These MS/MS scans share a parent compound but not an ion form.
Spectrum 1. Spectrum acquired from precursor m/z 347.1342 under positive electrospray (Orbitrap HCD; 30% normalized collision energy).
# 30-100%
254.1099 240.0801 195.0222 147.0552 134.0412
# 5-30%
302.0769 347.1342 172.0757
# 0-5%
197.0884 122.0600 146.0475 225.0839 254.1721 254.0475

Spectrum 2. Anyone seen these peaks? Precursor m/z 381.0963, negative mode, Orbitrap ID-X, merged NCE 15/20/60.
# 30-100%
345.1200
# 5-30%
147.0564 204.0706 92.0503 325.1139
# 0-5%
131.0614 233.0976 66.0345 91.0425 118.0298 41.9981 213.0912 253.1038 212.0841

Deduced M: 346.1269 from 347.1342 as [M+H]+, 346.1269 from 381.0963 as [M+Cl]-.
Formula: C14H20F2N4O2S
Fragments: from the [M+Cl]- precursor, 345.1200 C14H19F2N4O2S-, 325.1139 C14H18FN4O2S-, 147.0564 C8H7N2O-, 131.0614 C8H7N2-, 92.0503 C6H6N-
Smiles: O=C(Nc1ccc(S(=O)(=NC)N(C)C)cc1)N1CCC(F)(F)C1
Name: 3,3-difluoro-N-[4-(trimethyl-S-aminosulfonimidoyl)phenyl]pyrrolidine-1-carboxamide
